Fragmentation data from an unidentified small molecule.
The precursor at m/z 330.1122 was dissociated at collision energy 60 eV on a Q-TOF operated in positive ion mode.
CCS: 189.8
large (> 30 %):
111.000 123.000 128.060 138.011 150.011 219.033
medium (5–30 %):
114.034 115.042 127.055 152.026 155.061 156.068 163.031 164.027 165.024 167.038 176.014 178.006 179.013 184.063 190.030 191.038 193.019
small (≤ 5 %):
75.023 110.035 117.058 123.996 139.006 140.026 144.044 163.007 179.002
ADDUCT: [M+H]+
FORMULA: C16H16ClN5O
GROUPS: amide, benzene ring, pyrazole, aryl chloride
SMILES: CCn1cc(NC(=O)c2cn(-c3ccc(Cl)cc3)nc2C)cn1
